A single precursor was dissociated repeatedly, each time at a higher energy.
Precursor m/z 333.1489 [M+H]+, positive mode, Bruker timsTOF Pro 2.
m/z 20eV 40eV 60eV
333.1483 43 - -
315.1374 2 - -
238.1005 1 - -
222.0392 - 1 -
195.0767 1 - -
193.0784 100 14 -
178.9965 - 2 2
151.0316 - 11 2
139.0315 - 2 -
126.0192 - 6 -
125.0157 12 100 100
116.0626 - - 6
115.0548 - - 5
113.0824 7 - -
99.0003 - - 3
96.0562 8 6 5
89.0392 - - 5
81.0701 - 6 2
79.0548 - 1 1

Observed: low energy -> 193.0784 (C12H14Cl+) base peak; high energy -> 125.0157 (C7H6Cl+) base peak.
- Top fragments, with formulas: 193.0784 C12H14Cl+; 151.0316 C9H8Cl+; 125.0157 C7H6Cl+
- What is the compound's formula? C17H21ClN4O
- Candidate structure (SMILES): CC(NC(=O)C1(c2cccc(Cl)c2)CCCCC1)c1nc[nH]n1
- Compound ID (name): 1-(3-chlorophenyl)-N-[1-(1H-1,2,4-triazol-3-yl)ethyl]cyclohexane-1-carboxamide
